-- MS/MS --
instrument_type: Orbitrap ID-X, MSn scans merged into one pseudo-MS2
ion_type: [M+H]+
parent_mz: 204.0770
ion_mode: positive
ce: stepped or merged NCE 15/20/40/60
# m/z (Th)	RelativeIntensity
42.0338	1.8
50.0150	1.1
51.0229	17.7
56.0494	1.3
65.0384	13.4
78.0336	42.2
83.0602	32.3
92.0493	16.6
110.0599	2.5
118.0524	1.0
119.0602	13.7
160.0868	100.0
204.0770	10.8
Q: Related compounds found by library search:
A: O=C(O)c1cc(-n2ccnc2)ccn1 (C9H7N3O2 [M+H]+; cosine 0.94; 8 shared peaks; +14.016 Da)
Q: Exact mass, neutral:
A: 203.0695
Q: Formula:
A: C10H9N3O2
Q: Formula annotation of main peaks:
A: 160.0868 C9H10N3+; 83.0602 C4H7N2+; 78.0336 C5H4N+
Q: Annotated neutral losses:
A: CO2 (carbon dioxide) to 160.0868
Q: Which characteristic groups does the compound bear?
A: carboxylic acid; pyridine; imidazole
Q: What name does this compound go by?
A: 4-(2-methyl-1H-imidazol-1-yl)pyridine-2-carboxylic acid
Q: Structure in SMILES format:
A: c1c(-n2ccnc2C)ccnc1C(=O)O
